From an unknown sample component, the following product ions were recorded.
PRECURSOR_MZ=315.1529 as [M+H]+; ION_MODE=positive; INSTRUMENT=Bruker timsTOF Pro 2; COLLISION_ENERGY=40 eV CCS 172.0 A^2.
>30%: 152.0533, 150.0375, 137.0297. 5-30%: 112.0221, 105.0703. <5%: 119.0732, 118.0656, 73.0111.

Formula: C18H22N2OS
Smiles: Cc1cnc(C(NC(=O)CC(C)c2ccccc2)C2CC2)s1
